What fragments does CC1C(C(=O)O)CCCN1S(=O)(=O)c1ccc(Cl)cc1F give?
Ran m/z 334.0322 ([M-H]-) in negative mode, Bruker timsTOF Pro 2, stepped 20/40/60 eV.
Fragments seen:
290.042 | 100
270.037 | 19
174.963 | 16
291.036 | 8
128.991 | 6
111.001 | 6
108.986 | 4
334.034 | 4
123.996 | 4
206.074 | 3
CCS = 173.1
